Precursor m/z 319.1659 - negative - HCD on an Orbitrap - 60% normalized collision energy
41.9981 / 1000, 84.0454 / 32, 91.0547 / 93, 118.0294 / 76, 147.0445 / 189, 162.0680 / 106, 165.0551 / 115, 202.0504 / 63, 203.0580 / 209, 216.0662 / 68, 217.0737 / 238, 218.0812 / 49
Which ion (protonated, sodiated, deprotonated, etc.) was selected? [M-H]-. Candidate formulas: C17H24N2O4 (-1.3 ppm), C17H30ClFS (-2.8 ppm), C18H25FN2S (+2.9 ppm), C17H27ClF2O (+4.1 ppm); 13 CHNOPSFCl formulas within 5 ppm. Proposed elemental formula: C17H24N2O4. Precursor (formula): C17H23N2O4-. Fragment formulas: 217.0737 C12H11NO3-, 216.0662 C12H10NO3-, 203.0580 C11H9NO3-, 165.0551 C9H9O3-, 162.0680 C10H10O2-, 147.0445 C9H7O2-, 91.0547 C7H7-, 41.9981 CNO-. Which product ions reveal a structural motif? 41.9981 = cyanate. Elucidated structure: C=CCc1cc(C(=O)NCCCC(=O)NC)cc(OC)c1OC.
